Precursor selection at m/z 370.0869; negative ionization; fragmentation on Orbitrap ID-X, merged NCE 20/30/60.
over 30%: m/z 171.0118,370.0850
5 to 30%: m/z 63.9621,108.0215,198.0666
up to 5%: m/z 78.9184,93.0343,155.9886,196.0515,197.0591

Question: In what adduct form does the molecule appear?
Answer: [M-H]-
Question: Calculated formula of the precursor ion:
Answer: C18H16N3O4S-
Question: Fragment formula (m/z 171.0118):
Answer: C7H7O3S-
Question: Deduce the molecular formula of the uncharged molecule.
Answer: C18H17N3O4S
Question: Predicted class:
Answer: Benzenoids > Benzene and substituted derivatives > Benzenesulfonamides
Question: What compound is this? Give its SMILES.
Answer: COc1ccc(S(=O)(=O)Nc2cccnc2Nc2ccc(O)cc2)cc1
